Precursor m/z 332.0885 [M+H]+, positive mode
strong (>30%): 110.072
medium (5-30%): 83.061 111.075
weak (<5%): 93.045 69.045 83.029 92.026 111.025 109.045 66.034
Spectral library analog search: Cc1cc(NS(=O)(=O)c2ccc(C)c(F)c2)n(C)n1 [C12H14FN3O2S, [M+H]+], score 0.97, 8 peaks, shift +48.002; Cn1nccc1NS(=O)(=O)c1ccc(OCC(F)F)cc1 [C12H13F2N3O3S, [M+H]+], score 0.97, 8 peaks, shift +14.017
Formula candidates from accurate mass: C13H13ClF3N5 (+0.2 ppm), C11H9F4N7O (+2.3 ppm), C13H15F2N3O3S (+3.0 ppm), C11H17F3NO5P (+4.8 ppm), C8H16ClF2N7OS (+5.6 ppm); 73 CHNOPSFCl formulas within 10 ppm
Elemental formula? C13H15F2N3O3S
Functional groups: sulfonamide; benzene ring; pyrazole
Structure, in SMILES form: FC(F)COc1ccc(S(=O)(=O)Nc2cc(C)nn2C)cc1
MS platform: Bruker timsTOF Pro 2
Energy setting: 60 eV
Collision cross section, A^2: 176.2
